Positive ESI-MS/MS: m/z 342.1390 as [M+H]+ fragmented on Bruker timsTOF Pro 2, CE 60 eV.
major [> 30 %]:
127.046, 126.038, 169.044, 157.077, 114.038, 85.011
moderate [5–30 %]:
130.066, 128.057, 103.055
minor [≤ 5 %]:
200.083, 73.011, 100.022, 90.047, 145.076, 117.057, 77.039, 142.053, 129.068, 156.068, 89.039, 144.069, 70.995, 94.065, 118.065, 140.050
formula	C17H19N5OS
smiles	Cc1nc(C)c(CNC(=O)NCc2ccc(-n3cccn3)cc2)s1
